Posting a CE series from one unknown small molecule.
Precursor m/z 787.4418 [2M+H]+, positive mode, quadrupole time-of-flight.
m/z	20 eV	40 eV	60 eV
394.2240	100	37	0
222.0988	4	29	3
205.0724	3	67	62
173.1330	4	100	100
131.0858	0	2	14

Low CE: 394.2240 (C22H28N5O2+) most intense. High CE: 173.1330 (C13H17+) most intense.
FORMULA	C22H27N5O2
SMILES	CC(C)c1ccc2c(c1)C(NC(=O)CCc1nc3c(cnn3C)c(=O)[nH]1)CCC2
